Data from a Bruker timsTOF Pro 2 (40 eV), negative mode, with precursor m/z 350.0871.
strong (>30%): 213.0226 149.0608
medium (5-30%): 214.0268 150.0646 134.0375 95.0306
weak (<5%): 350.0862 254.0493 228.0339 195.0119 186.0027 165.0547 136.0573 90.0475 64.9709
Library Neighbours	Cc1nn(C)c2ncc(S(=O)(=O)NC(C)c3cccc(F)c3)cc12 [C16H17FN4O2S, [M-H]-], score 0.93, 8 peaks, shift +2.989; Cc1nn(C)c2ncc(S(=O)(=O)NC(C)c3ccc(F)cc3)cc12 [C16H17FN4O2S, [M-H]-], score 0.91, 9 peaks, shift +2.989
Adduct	[M-H]-
Neutral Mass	351.0941
Formula	C17H18FNO4S
Smiles	COC(=O)c1ccc(C)c(S(=O)(=O)NC(C)c2cccc(F)c2)c1
Name	methyl 3-{[1-(3-fluorophenyl)ethyl]sulfamoyl}-4-methylbenzoate
